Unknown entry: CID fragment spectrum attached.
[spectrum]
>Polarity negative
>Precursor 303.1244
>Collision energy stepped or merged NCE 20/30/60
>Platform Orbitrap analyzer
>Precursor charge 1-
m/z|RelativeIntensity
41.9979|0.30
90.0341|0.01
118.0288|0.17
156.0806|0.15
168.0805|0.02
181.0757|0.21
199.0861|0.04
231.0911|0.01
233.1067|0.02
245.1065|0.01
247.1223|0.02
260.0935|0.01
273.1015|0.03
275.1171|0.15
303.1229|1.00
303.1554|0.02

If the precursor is [M-H]-, then M = 303.1244 + 1.0073 = 304.1317 Da.
There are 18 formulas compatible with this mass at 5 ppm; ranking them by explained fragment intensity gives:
C8H14F2N10O -1.1 ppm, 100%
C18H16N4O -2.4 ppm, 100%
C10H17F5N4O -1.9 ppm, 61%
C10H18ClFN8 -3.4 ppm, 54%
C10H20N6O3S -0.3 ppm, 47%
Tie-break: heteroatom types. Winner C18H16N4O (-2.4 ppm, RDBE 13); runner-up C8H14F2N10O needs more element kinds.
Product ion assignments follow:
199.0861 C12H11N2O-, loss of C6H4N2
181.0757 C12H9N2-, loss of C6H6N2O
156.0806 C11H10N-, loss of C7H5N3O
41.9979 CNO-, loss of C17H15N3; cyanate
Which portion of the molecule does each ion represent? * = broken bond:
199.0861 *NC(=O)c1cc2cc(C)ccc2nc1C
156.0806 *c1cc2cc(C)ccc2nc1C
Note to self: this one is Cc1ccc2nc(C)c(C(=O)NN=Cc3cccnc3)cc2c1, C18H16N4O.
